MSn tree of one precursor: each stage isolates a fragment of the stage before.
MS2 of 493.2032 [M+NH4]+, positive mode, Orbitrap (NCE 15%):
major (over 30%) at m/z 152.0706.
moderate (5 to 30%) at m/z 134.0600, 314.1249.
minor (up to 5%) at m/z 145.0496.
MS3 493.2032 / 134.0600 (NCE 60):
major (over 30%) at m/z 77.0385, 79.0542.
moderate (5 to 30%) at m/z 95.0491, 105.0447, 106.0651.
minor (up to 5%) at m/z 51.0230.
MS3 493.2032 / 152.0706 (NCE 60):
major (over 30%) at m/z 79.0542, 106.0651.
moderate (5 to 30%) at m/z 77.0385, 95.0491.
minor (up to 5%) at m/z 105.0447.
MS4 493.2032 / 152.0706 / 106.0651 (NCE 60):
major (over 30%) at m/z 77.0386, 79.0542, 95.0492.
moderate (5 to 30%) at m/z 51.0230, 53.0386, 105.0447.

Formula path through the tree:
C20H33N2O12+, minus C12H25NO11 gives C8H8NO+
C20H33N2O12+, minus C12H23NO10 gives C8H10NO2+, minus CH2O2 gives C7H8N+
Formula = C20H29NO12
Class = Lipids and lipid-like molecules > Fatty Acyls > Fatty acyl glycosides
Smiles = NC(=O)C(OC1OC(COC2OC(CO)C(O)C(O)C2O)C(O)C(O)C1O)c1ccccc1
